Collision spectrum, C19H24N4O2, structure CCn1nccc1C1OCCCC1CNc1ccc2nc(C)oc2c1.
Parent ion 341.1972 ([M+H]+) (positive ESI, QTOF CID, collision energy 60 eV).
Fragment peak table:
# m/z (Th),Relative
77.039,10
80.050,12
81.045,65
91.055,13
93.058,12
94.066,22
95.061,11
107.061,12
108.081,19
109.077,18
118.065,29
119.062,33
121.076,13
135.092,100
149.108,16
161.071,10
